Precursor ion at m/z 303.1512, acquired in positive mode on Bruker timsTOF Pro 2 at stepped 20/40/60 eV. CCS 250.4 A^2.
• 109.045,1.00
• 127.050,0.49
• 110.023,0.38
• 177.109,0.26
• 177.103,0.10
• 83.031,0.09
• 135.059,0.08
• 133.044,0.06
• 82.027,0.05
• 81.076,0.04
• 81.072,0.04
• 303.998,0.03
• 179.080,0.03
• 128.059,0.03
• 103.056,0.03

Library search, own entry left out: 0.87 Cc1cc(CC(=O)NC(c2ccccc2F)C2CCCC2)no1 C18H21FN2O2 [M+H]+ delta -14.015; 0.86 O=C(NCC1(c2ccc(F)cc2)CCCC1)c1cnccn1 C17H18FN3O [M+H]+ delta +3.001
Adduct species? [M+H]+
Composition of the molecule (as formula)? C17H19FN2O2
Key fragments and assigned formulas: 127.050 C5H7N2O2+, 110.023 C5H4NO2+, 109.045 C7H6F+
Unsaturation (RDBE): 9
Q: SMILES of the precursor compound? O=C(Cc1ccon1)NC(c1ccccc1F)C1CCCC1
Record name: N-[cyclopentyl(2-fluorophenyl)methyl]-2-(1,2-oxazol-3-yl)acetamide
